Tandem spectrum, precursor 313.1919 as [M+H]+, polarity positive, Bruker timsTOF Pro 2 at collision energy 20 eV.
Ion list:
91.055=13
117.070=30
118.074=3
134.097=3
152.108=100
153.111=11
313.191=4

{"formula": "C19H24N2O2", "smiles": "O=C(NCCCc1ccccc1)NC(CO)Cc1ccccc1"}
